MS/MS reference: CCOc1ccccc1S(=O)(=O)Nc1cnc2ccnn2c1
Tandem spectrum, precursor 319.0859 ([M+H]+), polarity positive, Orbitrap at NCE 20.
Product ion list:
133.0508:4 "C6H5N4+", 134.0586:11 "C6H6N4+", 141.0004:25 "C6H5O2S+", 180.9842:8, 203.0373:4, 215.0235:11, 319.0857:100 "C14H15N4O3S+"
